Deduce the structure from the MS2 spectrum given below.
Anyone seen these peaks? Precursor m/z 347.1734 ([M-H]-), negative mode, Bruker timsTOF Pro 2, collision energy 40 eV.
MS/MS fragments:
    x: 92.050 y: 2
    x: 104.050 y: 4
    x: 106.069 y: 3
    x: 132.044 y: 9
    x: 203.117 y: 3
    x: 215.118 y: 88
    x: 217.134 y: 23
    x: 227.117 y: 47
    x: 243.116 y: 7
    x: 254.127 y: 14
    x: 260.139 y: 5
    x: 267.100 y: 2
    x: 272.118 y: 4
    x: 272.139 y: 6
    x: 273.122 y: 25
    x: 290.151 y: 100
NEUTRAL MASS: 348.1798
PRECURSOR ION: C17H23N4O4-
FRAGMENTS: 290.151 C15H20N3O3-; 243.116 C14H15N2O2-; 217.134 C13H17N2O-
FORMULA: C17H24N4O4
RDBE: 8
GROUPS: amide; alcohol; aniline nitrogen; urea; benzene ring; piperidine
SMILES: N(C(=O)CNc1cccc(C(=O)N2CCC(CO)CC2)c1)C(=O)NC
